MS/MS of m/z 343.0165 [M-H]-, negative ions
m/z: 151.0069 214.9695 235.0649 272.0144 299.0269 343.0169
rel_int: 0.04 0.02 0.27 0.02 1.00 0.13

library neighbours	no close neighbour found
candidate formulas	C13H13ClN2O5S (+1.2 ppm), C8H8ClF3N6O4 (-2.9 ppm), C11H16Cl2FN2O3P (-6.4 ppm); 143 CHNOPSFCl formulas within 10 ppm
formula	C13H13ClN2O5S
precursor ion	C13H12ClN2O5S-
smiles	COC1(C(=O)O)CCN(S(=O)(=O)c2cc(Cl)ccc2C#N)C1
instrument	Bruker timsTOF Pro 2
collision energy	20 eV
ccs	167.6
